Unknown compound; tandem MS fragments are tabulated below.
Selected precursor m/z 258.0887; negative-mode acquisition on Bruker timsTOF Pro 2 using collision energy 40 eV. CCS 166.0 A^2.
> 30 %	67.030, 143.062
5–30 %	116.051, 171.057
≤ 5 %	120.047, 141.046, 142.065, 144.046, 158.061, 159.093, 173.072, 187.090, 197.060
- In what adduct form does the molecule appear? [M-H]-
- Deduce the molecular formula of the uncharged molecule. C13H13N3O3
- Give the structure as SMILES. CC(NC(=O)c1cccc(-n2cccn2)c1)C(=O)O
- Name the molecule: (2R)-2-{[3-(1H-pyrazol-1-yl)phenyl]formamido}propanoic acid
